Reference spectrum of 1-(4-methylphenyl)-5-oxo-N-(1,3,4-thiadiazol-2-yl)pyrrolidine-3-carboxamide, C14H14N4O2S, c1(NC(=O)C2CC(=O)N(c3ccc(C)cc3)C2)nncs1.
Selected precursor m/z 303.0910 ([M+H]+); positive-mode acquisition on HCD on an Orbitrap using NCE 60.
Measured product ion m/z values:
* 55.018|3
* 62.018|3
* 91.054|6
* 93.069|4
* 102.012|16
* 118.065|3
* 120.080|100
* 137.011|2
* 146.096|2
* 156.022|8
* 174.091|3
